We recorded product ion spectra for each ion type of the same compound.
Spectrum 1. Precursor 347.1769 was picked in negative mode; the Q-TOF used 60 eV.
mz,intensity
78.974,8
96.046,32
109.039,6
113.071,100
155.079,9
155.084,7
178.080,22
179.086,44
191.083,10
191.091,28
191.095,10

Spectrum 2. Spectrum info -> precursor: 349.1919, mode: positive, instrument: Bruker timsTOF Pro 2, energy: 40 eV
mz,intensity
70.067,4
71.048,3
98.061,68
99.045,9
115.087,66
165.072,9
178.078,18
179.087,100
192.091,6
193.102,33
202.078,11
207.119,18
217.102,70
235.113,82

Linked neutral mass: 348.1842 from 347.1769 as [M-H]-, 348.1846 from 349.1919 as [M+H]+
What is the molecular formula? C22H24N2O2
Note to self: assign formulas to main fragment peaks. from the [M-H]- precursor, 179.086 C14H11-; 178.080 C14H10-; 155.084 C7H11N2O2-; 113.071 C5H9N2O-; 96.046 C5H6NO-
SMILES: C1CC(NC(=O)CCCc2ccc3c(c2)-c2ccccc2C3)CNC1=O
Compound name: 4-(9H-fluoren-3-yl)-N-(6-oxopiperidin-3-yl)butanamide
